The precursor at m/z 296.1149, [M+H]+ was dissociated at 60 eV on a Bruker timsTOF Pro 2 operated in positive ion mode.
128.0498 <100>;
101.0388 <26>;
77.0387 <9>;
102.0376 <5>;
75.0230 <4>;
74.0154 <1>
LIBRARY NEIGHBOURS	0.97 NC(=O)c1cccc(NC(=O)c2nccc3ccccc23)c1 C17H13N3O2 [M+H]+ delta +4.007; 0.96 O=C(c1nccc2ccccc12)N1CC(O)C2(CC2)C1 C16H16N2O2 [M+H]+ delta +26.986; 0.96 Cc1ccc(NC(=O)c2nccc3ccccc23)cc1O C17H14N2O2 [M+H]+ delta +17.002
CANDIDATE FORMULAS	C9H19Cl2N7 (-0.9 ppm), C15H13N5O2 (+2.4 ppm), C7H17F4N5OS (-4.6 ppm); 29 CHNOPSFCl formulas within 10 ppm
FORMULA	C15H13N5O2
FRAGMENTS	128.0498 C9H6N+; 77.0387 C6H5+
RDBE	12
SMILES	c1cccc2ccnc(C(=O)Nc3ccn(CC(N)=O)n3)c12
